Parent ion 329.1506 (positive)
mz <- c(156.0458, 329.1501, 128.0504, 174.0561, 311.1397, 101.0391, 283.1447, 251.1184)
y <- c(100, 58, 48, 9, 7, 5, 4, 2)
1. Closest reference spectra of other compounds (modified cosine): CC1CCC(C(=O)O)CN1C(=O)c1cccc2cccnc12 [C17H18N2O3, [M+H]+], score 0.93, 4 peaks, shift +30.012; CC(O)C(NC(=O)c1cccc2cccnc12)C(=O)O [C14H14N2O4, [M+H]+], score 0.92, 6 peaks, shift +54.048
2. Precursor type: [M+H]+
3. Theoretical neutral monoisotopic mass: 328.1423
4. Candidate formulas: C18H20N2O4 (+3.1 ppm), C13H26FO6P (-5.4 ppm), C12H25ClN2O6 (+9.8 ppm); 50 CHNOPSFCl formulas within 10 ppm
5. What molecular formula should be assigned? C18H20N2O4
6. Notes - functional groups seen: carboxylic acid, amide, methoxy, benzene ring, pyridine, piperidine
7. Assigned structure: COCC1(C(=O)O)CCCN(C(=O)c2cccc3cccnc23)C1
8. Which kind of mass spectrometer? Bruker timsTOF Pro 2
9. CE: stepped 20/40/60 eV
10. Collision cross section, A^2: 171.1
